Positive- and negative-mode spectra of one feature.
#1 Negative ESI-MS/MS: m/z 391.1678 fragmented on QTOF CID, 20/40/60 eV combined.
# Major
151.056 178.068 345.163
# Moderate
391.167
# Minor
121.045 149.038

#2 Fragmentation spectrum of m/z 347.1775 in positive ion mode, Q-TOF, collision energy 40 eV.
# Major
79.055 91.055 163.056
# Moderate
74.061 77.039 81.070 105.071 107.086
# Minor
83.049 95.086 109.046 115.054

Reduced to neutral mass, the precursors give 346.1696 from 391.1678 as [M+HCOO]-, 346.1702 from 347.1775 as [M+H]+.
Neutral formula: C19H23FN2O3. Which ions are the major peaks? from the [M+H]+ precursor, 163.056 C10H8FO+; 107.086 C8H11+; 91.055 C7H7+; 79.055 C6H7+; 74.061 C3H8NO+. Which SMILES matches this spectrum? c1(CNC(=O)NC2CCOC(C3CC3)C2)oc2ccc(F)cc2c1C.
